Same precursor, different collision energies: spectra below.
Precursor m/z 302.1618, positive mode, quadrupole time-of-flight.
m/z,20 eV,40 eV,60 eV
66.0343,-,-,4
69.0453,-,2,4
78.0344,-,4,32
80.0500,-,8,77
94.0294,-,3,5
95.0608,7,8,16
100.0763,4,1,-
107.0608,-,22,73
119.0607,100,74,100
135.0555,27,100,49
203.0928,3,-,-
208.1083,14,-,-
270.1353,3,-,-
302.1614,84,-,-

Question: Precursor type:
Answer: [M+H]+
Question: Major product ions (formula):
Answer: 208.1083 C10H14N3O2+; 135.0555 C7H7N2O+; 119.0607 C7H7N2+; 107.0608 C6H7N2+; 95.0608 C5H7N2+; 80.0500 C5H6N+; 78.0344 C5H4N+
Question: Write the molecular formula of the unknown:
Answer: C15H19N5O2
Question: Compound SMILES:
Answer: COC1CC(c2ncc[nH]2)N(C(=O)c2cnc(C)nc2C)C1
Question: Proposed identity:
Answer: 5-[(2S,4R)-2-(1H-imidazol-2-yl)-4-methoxypyrrolidine-1-carbonyl]-2,4-dimethylpyrimidine
